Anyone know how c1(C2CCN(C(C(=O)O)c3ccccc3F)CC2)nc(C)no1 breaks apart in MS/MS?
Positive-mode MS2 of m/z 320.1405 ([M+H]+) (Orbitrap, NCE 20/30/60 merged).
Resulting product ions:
(82.0649 13) "C5H8N+", (97.0445 76) "C6H6F+", (109.0445 12) "C7H6F+", (125.0395 48) "C7H6FO+", (153.0345 37) "C8H6FO2+", (168.1131 31) "C8H14N3O+", (274.1352 56) "C15H17FN3O+", (320.1404 100) "C16H19FN3O3+"
